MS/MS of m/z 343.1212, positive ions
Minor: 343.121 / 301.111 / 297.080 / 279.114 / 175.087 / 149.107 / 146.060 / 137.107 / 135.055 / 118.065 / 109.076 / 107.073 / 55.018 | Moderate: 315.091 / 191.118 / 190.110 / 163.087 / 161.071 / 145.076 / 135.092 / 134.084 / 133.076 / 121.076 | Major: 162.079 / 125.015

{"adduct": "[M+H]+", "formula": "C19H19ClN2O2", "fragments": "163.087 C9H11N2O+, 162.079 C9H10N2O+, 125.015 C7H6Cl+", "rdbe": "11", "smiles": "CCN1C(=O)CCc2cc(NC(=O)Cc3ccccc3Cl)ccc21", "instrument": "Orbitrap ID-X", "collision_energy": "NCE 60"}
